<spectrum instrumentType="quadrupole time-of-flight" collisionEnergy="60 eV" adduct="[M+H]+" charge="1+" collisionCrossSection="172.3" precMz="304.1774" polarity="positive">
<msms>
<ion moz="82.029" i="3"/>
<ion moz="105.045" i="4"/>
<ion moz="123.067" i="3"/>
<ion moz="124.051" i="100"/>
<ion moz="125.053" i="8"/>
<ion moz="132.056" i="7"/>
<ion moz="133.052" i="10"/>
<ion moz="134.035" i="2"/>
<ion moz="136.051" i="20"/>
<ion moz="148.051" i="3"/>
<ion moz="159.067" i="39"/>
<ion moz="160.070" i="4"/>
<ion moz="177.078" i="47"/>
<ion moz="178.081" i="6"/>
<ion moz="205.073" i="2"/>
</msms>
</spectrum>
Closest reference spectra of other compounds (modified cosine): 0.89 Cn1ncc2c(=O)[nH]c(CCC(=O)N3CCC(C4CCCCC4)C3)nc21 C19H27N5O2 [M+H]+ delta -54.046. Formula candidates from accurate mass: C7H23ClFN9O (+1.0 ppm), C15H21N5O2 (+2.0 ppm), C12H25ClF3N3 (+4.0 ppm); 14 CHNOPSFCl formulas within 10 ppm. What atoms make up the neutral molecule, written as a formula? C15H21N5O2. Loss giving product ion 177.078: C7H13NO. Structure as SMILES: CCN(C(=O)CCc1nc2c(cnn2C)c(=O)[nH]1)C1CCC1.
